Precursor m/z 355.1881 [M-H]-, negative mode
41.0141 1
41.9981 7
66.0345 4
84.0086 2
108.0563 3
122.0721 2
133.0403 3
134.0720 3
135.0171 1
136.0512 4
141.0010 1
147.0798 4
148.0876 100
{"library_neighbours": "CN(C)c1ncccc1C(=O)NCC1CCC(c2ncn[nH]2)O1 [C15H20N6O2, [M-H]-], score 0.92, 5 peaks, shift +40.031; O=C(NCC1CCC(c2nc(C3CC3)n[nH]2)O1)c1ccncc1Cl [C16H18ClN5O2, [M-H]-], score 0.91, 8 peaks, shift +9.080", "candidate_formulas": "C17H28N2O6 (+1.8 ppm), C18H24N6O2 (-2.0 ppm), C19H33O2PS (+4.2 ppm), C18H26F6 (+4.2 ppm), C11H29N6O5P (+4.7 ppm); 27 CHNOPSFCl formulas within 5 ppm", "formula": "C18H24N6O2", "precursor_ion": "C18H23N6O2-", "fragments": "148.0876 C8H10N3-; 147.0798 C8H9N3-; 136.0512 C6H6N3O-; 66.0345 C4H4N-; 41.9981 CNO-", "smiles": "CN(C)c1ncccc1C(=O)NCC1CCC(c2nc(C3CC3)n[nH]2)O1", "name": "N-{[(2R,5S)-5-(3-cyclopropyl-1H-1,2,4-triazol-5-yl)oxolan-2-yl]methyl}-2-(dimethylamino)pyridine-3-carboxamide", "instrument": "Orbitrap ID-X", "collision_energy": "NCE 60%"}
